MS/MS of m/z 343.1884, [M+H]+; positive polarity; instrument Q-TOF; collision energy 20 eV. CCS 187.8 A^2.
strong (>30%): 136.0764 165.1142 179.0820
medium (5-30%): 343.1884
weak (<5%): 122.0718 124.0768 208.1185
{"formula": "C17H22N6O2", "name": "N-[(4,6-dimethyl-2-oxo-1,2-dihydropyridin-3-yl)methyl]-4-(pyrimidin-2-yl)piperazine-1-carboxamide", "smiles": "Cc1cc(C)c(CNC(=O)N2CCN(c3ncccn3)CC2)c(=O)[nH]1"}
